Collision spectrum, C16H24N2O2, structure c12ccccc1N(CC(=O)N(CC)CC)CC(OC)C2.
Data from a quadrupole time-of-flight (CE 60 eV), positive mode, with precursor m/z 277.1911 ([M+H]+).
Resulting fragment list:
77.0389 84 C6H5+
91.0548 616 C7H7+
103.0550 85 C8H7+
115.0550 445 C9H7+
116.0598 281
117.0579 211 C8H7N+
117.0704 290 C9H9+
118.0656 317 C8H8N+
127.0549 88 C10H7+
130.0660 771 C9H8N+
132.0809 169 C9H10N+
143.0735 385 C10H9N+
144.0815 999 C10H10N+
146.0972 79 C10H12N+
160.0757 55 C10H10NO+
Collision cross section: 164.4
